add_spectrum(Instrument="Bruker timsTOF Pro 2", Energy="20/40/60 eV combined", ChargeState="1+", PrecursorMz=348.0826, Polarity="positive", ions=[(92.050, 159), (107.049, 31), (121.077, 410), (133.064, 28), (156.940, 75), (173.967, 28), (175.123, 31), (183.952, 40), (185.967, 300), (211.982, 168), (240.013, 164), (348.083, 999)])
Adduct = [M+H]+
Neutral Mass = 347.0746
Precursor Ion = C15H19BrN5+
Fragments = 211.982 C7H7BrN3+; 185.967 C5H5BrN3+; 121.077 C7H9N2+
Formula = C15H18BrN5
Rdbe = 9
Groups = aniline nitrogen, pyridine, pyrrolidine, pyrimidine, aryl bromide
Smiles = Cc1cccc(NCC2CCN(c3ncc(Br)cn3)C2)n1
